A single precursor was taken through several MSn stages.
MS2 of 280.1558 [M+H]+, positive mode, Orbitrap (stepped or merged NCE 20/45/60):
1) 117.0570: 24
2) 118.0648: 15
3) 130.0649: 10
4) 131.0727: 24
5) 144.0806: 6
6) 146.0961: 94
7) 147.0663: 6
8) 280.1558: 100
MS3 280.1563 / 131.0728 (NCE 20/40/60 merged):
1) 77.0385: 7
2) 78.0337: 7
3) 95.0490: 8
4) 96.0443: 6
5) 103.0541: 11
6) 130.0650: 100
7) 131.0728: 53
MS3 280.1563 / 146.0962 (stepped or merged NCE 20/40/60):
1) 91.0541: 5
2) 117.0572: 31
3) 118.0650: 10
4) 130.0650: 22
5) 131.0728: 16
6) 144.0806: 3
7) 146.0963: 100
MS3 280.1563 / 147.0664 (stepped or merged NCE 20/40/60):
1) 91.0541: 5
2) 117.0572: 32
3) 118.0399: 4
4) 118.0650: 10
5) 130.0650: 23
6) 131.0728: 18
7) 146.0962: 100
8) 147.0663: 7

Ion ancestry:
C16H18N5+, minus C7H9N4 gives C9H9N+
C16H18N5+, minus C6H6N4 gives C10H12N+
C16H18N5+, minus C9H11N gives C7H7N4+
Formula: C16H17N5
Smiles: n1cnc(N2CCC(c3ccccn3)CC2)c2cc[nH]c12
